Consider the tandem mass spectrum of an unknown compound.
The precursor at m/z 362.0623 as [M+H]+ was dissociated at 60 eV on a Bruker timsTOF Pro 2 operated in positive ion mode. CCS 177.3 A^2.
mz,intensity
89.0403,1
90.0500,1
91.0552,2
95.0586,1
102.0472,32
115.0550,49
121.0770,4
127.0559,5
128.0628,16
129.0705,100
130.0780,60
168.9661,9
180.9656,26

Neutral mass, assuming [M+H]+: 362.0623 - 1.0073 = 361.0550 Da.
Allowing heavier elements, C15H16BrN5O fits at +3.3 ppm (RDBE 10).
Assigned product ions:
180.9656 C8H6Br+, loss of C7H11N5O
168.9661 C7H6Br+, loss of C8H11N5O
130.0780 C10H10+, loss of C5H7BrN5O
129.0705 C10H9+, loss of C5H8BrN5O
128.0628 C10H8+, loss of C5H9BrN5O
Proposed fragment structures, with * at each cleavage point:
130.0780 *c1cccc(C2(*)CCC2)c1
129.0705 *c1cccc(C2(*)CCC2)c1
128.0628 *c1cccc(C2(*)CCC2)c1
Best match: C1CCC1(C(=O)NC1(c2nnn[nH]2)CC1)c1cccc(Br)c1 [C15H16BrN5O]
